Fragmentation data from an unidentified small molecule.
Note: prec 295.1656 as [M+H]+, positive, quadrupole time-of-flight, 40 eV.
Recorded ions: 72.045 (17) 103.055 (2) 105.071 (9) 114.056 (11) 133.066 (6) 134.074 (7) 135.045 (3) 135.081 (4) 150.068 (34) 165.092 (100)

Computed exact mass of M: 294.1580. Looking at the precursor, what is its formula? C15H23N2O4+. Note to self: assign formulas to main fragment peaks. 165.092 C10H13O2+; 150.068 C9H10O2+; 72.045 C3H6NO+. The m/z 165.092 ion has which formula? C10H13O2+. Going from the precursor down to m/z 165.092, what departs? C5H10N2O2. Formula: C15H22N2O4. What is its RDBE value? 6. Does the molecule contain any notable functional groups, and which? amide; methoxy; benzene ring. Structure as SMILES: COc1ccc(CCNC(=O)CCNC(C)=O)cc1OC.
